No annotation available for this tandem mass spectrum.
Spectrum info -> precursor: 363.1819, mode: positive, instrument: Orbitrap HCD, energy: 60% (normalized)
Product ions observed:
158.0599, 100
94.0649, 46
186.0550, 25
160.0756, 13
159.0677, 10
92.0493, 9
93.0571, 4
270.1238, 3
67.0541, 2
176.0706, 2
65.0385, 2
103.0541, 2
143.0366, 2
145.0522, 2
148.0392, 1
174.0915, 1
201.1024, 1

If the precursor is [M+H]+, then M = 363.1819 - 1.0073 = 362.1746 Da.
35 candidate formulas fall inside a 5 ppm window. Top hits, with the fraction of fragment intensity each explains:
C21H22N4O2 +1.0 ppm, 100%
C15H28Cl2N6 -1.7 ppm, 99%
C18H23FN4O3 -2.2 ppm, 100%
C19H27N2O3P -3.6 ppm, 100%
Explained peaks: C21H22N4O2 ties C18H23FN4O3. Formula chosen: C21H22N4O2 (+1.0 ppm, RDBE 13).
My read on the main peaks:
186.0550 C11H8NO2+, loss of C10H15N3
160.0756 C10H10NO+, loss of C11H13N3O
159.0677 C10H9NO+, loss of C11H14N3O
158.0599 C10H8NO+, loss of C11H15N3O
94.0649 C6H8N+, loss of C15H15N3O2
Explained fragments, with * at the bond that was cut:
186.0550 *C(=O)c1ccnc2ccc(OC)cc12
160.0756 *c1ccnc2ccc(OC)cc12
159.0677 *c1ccnc2ccc(OC)cc12
158.0599 *c1ccnc2ccc(OC)cc12
Spectrum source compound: COc1ccc2nccc(C(=O)N3CCN(Cc4cccnc4)CC3)c2c1, C21H22N4O2.
